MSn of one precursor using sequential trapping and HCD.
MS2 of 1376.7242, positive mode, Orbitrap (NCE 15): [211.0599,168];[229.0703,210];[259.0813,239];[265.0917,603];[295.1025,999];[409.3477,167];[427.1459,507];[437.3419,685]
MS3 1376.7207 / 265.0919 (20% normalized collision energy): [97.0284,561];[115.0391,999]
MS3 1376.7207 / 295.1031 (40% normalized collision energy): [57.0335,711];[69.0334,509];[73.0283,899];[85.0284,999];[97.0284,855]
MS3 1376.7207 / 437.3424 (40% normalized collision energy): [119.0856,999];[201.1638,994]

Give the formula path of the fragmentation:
C67H110NO28+, minus C57H93NO20 gives C10H17O8+
C67H110NO28+, minus C56H91NO19 gives C11H19O9+
{"adduct": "[M+NH4]+", "formula": "C67H106O28", "smiles": "C=CC(C)(O)CCC=C(C)C(=O)OC1CC2(C(=O)O)CCC3(C)C(=CCC4C5(C)CCC(OC6OC(COC7OCC(O)C(O)C7O)C(O)C(OC7OCC(O)C(O)C7O)C6OC6OC(CO)C(O)C(O)C6OC6OCC(O)C(O)C6O)C(C)(C)C5CCC43C)C2CC1(C)C"}
